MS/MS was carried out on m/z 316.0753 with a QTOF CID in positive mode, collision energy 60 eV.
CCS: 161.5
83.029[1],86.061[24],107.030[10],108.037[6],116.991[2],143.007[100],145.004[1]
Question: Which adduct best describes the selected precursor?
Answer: [M+H]+
Question: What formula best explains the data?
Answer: C14H15ClFNO4
Question: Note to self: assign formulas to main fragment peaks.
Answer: 143.007 C7H5ClF+, 108.037 C7H5F+, 107.030 C7H4F+, 86.061 C4H8NO+
Question: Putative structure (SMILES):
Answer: Fc1cccc(Cl)c1CC(=O)N1CCOCC1CC(=O)O
